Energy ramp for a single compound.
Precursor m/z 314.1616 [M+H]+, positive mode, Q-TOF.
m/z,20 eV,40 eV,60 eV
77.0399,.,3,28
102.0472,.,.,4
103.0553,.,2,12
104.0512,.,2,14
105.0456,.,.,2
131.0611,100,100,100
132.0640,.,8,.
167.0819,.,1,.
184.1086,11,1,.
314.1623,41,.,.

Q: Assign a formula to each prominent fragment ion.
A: 184.1086 C8H14N3O2+; 131.0611 C8H7N2+; 77.0399 C6H5+
Q: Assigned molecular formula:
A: C16H19N5O2
Q: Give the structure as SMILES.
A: Cc1noc(C2CCC(CNCc3ccc4cn[nH]c4c3)O2)n1
